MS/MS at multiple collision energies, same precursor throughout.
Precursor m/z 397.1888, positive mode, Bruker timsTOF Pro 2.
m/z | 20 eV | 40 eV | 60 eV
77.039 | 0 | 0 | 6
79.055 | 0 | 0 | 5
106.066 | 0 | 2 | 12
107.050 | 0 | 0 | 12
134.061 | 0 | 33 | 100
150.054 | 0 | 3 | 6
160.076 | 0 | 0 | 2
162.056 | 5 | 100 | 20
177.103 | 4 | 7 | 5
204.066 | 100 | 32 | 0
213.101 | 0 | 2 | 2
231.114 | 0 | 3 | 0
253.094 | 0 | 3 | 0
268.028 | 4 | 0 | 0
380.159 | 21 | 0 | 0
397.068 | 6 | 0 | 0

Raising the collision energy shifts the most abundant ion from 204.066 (C11H10NO3+) to 134.061 (C8H8NO+).
adduct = [M+NH4]+
formula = C21H21N3O4
smiles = O=C(CCN1C(=O)COc2ccccc21)Nc1cccc(N2CCCC2=O)c1
